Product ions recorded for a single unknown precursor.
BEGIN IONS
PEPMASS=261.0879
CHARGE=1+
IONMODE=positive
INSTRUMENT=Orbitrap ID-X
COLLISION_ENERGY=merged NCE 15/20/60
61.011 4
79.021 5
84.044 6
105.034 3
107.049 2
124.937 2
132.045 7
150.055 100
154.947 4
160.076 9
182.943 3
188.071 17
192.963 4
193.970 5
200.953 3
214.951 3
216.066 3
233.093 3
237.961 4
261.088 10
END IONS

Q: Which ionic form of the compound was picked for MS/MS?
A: [M+H]+
Q: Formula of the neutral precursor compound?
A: C13H12N2O4
Q: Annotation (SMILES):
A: O=C1CCC(N2Cc3cc(O)ccc3C2=O)C(=O)N1
